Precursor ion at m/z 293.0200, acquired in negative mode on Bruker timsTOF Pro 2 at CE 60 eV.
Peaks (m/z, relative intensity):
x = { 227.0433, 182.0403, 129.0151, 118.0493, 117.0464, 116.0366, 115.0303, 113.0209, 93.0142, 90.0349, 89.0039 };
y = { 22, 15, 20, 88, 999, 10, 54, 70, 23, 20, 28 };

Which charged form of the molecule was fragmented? [M-H]-. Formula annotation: C13H8F2N2O2S. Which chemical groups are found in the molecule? aniline nitrogen; nitrile; sulfonamide; benzene ring; aryl fluoride. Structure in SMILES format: N#Cc1ccccc1NS(=O)(=O)c1ccc(F)c(F)c1. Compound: N-(2-cyanophenyl)-3,4-difluorobenzene-1-sulfonamide.
